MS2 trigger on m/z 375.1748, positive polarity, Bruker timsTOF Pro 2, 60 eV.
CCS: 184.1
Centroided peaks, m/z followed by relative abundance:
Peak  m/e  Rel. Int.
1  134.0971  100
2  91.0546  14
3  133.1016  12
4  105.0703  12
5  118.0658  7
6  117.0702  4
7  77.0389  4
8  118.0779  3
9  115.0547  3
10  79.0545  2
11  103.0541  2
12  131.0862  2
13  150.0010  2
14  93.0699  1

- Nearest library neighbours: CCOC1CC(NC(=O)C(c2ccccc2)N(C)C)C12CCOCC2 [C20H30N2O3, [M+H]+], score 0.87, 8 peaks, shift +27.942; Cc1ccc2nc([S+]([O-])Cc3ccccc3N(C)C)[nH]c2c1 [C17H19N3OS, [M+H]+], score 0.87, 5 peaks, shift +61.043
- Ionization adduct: [M+H]+
- Which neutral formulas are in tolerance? C20H26N2O3S (+3.0 ppm), C18H28F2N2S2 (+3.5 ppm), C19H29Cl2FN2 (-4.4 ppm), C23H22F4 (+4.7 ppm); 90 CHNOPSFCl formulas within 10 ppm
- What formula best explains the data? C20H26N2O3S
- Fingerprint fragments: 91.0546 = benzyl/tropylium; 77.0389 = phenyl
- What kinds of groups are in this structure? amide, sulfonamide, benzene ring
- Please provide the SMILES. Cc1cc(C)c(C)c(S(=O)(=O)NC(C(=O)N(C)C)c2ccccc2)c1C
